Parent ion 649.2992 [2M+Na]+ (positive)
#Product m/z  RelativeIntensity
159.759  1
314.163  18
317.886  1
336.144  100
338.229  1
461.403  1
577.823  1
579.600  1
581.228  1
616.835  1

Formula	C16H19N5O2
Fragments	336.144 C16H19N5NaO2+
Instrument	Bruker timsTOF Pro 2
Collision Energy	20 eV
Ccs	228.2
